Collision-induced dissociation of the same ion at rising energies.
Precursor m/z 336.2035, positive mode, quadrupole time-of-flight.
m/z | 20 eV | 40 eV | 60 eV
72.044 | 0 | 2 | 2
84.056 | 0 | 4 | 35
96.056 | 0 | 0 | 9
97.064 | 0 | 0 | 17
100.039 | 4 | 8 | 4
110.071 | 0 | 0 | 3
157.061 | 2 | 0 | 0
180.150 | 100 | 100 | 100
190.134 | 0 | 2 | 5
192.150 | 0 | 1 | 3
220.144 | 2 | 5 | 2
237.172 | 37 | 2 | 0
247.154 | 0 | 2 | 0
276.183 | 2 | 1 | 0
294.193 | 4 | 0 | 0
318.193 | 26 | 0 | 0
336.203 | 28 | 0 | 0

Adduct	[M+H]+
Fragments	318.193 C16H24N5O2+, 237.172 C12H21N4O+, 180.150 C10H18N3+, 84.056 C3H6N3+
Formula	C16H25N5O3
Smiles	C(C)(=O)NCC(=O)NCC(=O)Nc1cc(CC2CCCCC2)n[nH]1
